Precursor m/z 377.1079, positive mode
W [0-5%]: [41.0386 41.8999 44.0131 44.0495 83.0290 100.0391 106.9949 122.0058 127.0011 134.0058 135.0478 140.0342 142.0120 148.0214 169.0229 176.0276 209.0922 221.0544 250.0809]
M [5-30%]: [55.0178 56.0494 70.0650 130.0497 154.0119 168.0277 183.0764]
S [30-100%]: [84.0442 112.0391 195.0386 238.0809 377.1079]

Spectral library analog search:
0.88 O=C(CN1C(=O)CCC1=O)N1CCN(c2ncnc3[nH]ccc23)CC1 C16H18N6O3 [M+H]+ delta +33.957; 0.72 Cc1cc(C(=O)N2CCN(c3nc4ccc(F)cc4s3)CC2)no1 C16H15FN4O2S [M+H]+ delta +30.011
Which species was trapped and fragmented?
[M+H]+
Formula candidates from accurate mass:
C17H17FN4O3S (+0.2 ppm), C25H13FN2O (-1.5 ppm), C15H19F2N2O5P (+1.8 ppm); 72 CHNOPSFCl formulas within 5 ppm
Empirical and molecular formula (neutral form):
C17H17FN4O3S
Can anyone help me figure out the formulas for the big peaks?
238.0809 C11H13FN3S+, 195.0386 C9H8FN2S+, 183.0764 C8H11N2O3+, 154.0119 C7H5FNS+, 112.0391 C5H6NO2+, 84.0442 C4H6NO+, 70.0650 C4H8N+, 55.0178 C3H3O+
m/z 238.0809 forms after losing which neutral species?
C6H5NO3
Structure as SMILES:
N1(C(=O)CN2C(=O)CCC2=O)CCN(c2nc3c(F)cccc3s2)CC1
MS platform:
Orbitrap ID-X, MSn scans merged into one pseudo-MS2
Energy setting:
merged NCE 20/40/45/60
